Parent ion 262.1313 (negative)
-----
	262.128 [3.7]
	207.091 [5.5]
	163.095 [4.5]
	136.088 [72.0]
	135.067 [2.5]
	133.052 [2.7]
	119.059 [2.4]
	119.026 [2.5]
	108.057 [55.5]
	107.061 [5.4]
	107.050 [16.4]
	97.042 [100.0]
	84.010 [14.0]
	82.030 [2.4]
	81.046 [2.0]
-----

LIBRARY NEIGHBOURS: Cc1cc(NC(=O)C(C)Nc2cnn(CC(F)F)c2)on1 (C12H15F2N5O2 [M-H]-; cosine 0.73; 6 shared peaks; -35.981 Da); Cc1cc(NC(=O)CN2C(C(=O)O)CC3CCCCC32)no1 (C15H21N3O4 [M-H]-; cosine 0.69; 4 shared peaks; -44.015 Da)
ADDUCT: [M-H]-
NEUTRAL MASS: 263.1382
FORMULA: C12H17N5O2
GROUPS: amide, pyrazole
NAME: 2-[(1-ethyl-1H-pyrazol-4-yl)amino]-N-(3-methyl-1,2-oxazol-5-yl)propanamide
SMILES: CCn1cc(NC(C)C(=O)Nc2cc(C)no2)cn1
INSTRUMENT: Bruker timsTOF Pro 2
COLLISION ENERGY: 40 eV
CCS: 167.2
